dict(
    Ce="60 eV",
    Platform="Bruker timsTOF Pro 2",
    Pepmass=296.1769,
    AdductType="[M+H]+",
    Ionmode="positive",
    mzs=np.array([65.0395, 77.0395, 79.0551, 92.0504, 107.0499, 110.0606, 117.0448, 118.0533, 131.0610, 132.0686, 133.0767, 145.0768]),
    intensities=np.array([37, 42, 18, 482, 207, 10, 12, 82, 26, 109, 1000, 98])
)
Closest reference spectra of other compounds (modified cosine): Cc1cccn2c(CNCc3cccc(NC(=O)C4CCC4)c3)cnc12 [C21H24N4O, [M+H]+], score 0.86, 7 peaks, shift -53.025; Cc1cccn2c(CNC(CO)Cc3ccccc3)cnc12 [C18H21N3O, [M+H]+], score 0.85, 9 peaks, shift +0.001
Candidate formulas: C15H22FN3O2 (+0.1 ppm), C17H26ClNO (-2.3 ppm), C18H21N3O (+3.9 ppm), C13H27FNO3P (-5.5 ppm); 14 CHNOPSFCl formulas within 10 ppm
Q: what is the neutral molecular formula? C18H21N3O
Putative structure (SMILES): C(c1cccc(O)c1)C(C)NCc1cnc2ccc(C)cn12
